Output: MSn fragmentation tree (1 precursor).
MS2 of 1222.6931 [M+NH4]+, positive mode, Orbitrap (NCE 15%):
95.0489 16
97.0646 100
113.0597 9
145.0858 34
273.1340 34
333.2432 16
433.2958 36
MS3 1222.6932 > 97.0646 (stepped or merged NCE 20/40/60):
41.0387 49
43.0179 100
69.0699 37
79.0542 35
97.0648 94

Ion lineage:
C60H104NO24+ -(C54H95NO23)-> C6H9O+
Based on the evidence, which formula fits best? C60H100O24. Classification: Steroids and steroid derivatives / Steroidal glycosides. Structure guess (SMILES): CC=C(C)C(=O)OC(C)C1CCC2(O)C3CCC4CC(OC5CC(OC)C(OC6CC(OC)C(OC7CC(OC)C(OC8OC(C)C(OC9OC(CO)C(O)C(O)C9O)C(OC)C8O)C(C)O7)C(C)O6)C(C)O5)CCC4(C)C3C(O)C(O)C12C.
